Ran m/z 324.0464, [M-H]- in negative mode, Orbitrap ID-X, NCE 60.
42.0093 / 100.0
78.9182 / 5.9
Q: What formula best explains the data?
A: C12H16BrN5O
Q: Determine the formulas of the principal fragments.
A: 78.9182 Br-
Q: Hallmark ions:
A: 78.9182 = bromide
Q: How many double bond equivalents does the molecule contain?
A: 7
Q: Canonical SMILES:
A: CCCn1nnnc1NCc1cc(Br)ccc1OC
